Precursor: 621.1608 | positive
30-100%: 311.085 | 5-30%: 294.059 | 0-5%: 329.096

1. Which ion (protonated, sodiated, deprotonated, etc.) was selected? [2M+H]+
2. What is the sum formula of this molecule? C17H14N2O2S
3. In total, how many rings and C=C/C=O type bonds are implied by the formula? 12
4. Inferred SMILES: Cc1ccc(C(N)=O)cc1NC(=O)c1csc2ccccc12
5. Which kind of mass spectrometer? Bruker timsTOF Pro 2
6. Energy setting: 20 eV
7. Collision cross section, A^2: 238.3
